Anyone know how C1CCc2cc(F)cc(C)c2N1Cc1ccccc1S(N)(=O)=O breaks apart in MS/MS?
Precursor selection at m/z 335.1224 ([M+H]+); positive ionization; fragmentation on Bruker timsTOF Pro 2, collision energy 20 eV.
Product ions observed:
164.0878, 304; 165.0957, 999; 226.1035, 36; 239.1117, 24; 254.1353, 69; 300.0864, 26; 318.0976, 96; 335.1233, 416
